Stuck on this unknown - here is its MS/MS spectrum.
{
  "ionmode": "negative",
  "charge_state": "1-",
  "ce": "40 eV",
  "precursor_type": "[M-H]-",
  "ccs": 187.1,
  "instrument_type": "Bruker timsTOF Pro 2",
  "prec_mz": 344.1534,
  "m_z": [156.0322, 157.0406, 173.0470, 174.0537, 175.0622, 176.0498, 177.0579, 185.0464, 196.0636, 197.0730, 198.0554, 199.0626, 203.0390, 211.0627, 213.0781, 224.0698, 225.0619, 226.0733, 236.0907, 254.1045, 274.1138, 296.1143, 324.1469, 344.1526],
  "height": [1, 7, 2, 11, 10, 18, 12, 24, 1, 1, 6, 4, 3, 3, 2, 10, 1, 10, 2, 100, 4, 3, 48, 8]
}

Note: [M-H]- assumed; M = 344.1534 + 1.0073 = 345.1607 Da.
Mass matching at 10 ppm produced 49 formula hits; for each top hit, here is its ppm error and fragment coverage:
C17H20FN5O2 +1.7 ppm, 100%
C12H21ClFN9 +4.1 ppm, 93%
C13H28FNO6S -4.2 ppm, 91%
The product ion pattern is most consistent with C17H20FN5O2 (mass error +1.7 ppm, RDBE 10).
Candidate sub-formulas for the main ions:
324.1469 C17H18N5O2-, loss of hydrogen fluoride (FH)
296.1143 C15H14N5O2-, loss of C2H5F
254.1045 C13H12N5O-, loss of C4H7FO
226.0733 C11H8N5O-, loss of C6H11FO
203.0390 C9H4FN4O-, loss of C8H15NO
199.0626 C10H7N4O-, loss of C7H12FNO
185.0464 C9H5N4O-, loss of C8H14FNO
177.0579 C8H6FN4-, loss of C9H13NO2
Matched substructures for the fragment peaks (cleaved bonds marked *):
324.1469 *c1cc(-c2nc[nH]n2)ccc1NC(=O)C1CCCN1C(=O)CCC
296.1143 *CC(=O)N1CCCC1C(=O)Nc1ccc(-c2nc[nH]n2)cc1*
254.1045 *c1cc(-c2nc[nH]n2)ccc1NC(=O)C1CCCN1*
203.0390 *C(=O)Nc1ccc(-c2nc[nH]n2)cc1F
We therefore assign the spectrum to CCCC(=O)N1CCCC1C(=O)Nc1ccc(-c2nc[nH]n2)cc1F, a compound of formula C17H20FN5O2.
